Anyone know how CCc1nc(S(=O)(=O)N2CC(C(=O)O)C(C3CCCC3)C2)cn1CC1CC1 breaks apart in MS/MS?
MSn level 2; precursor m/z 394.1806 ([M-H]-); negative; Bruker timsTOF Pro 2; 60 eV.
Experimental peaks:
productMz = [228.082,149.108,174.034,213.070,95.061,109.064,77.966,158.016,110.048,350.190,296.143,188.050,94.041,94.053,120.055,109.076];
y = [100,96,53,28,13,12,11,9,8,7,6,6,6,6,5,5];
assignment = ["","C9H13N2-","C5H8N3O2S-","C9H13N2O2S-","C5H7N2-","C7H9O-","NO2S-","C5H6N2O2S-","","C18H28N3O2S-","C14H22N3O2S-","C6H10N3O2S-","","","","C6H9N2-"]
Collision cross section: 190.4
